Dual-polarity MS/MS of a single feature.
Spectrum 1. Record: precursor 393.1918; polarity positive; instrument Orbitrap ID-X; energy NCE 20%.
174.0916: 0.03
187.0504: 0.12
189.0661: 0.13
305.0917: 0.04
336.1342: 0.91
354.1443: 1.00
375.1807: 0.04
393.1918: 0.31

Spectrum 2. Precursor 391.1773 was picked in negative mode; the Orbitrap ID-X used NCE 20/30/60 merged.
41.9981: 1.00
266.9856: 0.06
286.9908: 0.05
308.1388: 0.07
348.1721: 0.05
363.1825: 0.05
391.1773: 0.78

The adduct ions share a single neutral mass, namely 392.1845 from 393.1918 as [M+H]+; 392.1846 from 391.1773 as [M-H]-.
- Based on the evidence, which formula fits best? C22H24N4O3
- Peak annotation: from the [M+H]+ precursor, 375.1807 C22H23N4O2+; 336.1342 C19H18N3O3+; 305.0917 C18H13N2O3+; 189.0661 C10H9N2O2+; 187.0504 C10H7N2O2+
- Give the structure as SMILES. CN(Cc1ccc(C(=O)NC2CC2)cc1)C(=O)c1cccc(N2CCNC2=O)c1
